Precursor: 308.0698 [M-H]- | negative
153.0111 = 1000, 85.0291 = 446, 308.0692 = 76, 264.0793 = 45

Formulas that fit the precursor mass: C8H15F4N3O3S (+0.2 ppm), C15H16ClNO4 (+0.9 ppm), C12H20ClNO4S (-10.0 ppm); 56 CHNOPSFCl formulas within 10 ppm. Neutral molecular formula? C15H16ClNO4. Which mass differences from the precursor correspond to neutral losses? CO2 (carbon dioxide) to 264.0793. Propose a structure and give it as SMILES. O=C(O)C1(C(=O)N2CCOC(c3ccc(Cl)cc3)C2)CC1. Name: 1-[2-(4-chlorophenyl)morpholine-4-carbonyl]cyclopropane-1-carboxylic acid. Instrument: Bruker timsTOF Pro 2. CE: 20 eV. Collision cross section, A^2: 170.7.
